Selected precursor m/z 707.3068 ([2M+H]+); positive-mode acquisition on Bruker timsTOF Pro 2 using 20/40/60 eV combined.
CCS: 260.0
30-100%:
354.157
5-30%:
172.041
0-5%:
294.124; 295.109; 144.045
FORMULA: C18H19N5O3
SMILES: COC1CN(C(=O)c2cc(O)nc3ccccc23)CC1c1cn(C)nn1
NAME: 4-[(3S,4S)-3-methoxy-4-(1-methyl-1H-1,2,3-triazol-4-yl)pyrrolidine-1-carbonyl]quinolin-2-ol
